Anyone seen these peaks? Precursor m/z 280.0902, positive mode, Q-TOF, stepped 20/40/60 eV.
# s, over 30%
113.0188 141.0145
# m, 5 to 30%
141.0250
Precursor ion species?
[M+H]+
Identify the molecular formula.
C13H11F2N3O2
Precursor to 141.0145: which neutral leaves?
C6H9N3O
What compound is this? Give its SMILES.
O=C(NCc1nc(C2CC2)no1)c1cccc(F)c1F
